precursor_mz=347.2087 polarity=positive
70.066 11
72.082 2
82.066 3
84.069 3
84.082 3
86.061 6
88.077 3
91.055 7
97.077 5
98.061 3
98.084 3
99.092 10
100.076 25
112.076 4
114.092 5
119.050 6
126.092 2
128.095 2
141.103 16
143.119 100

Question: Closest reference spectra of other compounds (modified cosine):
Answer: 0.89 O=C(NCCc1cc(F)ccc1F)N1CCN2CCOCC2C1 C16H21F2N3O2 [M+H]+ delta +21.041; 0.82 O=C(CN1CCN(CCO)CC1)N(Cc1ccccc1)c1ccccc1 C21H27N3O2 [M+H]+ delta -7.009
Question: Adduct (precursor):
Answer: [M+H]+
Question: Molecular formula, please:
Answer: C18H26N4O3
Question: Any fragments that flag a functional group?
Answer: 100.076 = methylene-morpholinium; 91.055 = benzyl/tropylium
Question: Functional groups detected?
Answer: amide, tertiary amine, urea, benzene ring, piperazine, morpholine
Question: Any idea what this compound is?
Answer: N-{[3-(ethylcarbamoyl)phenyl]methyl}-octahydropyrazino[2,1-c][1,4]oxazine-8-carboxamide
Question: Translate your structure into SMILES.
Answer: CCNC(=O)c1cccc(CNC(=O)N2CCN3CCOCC3C2)c1
Question: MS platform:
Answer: Bruker timsTOF Pro 2
Question: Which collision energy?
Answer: 60 eV
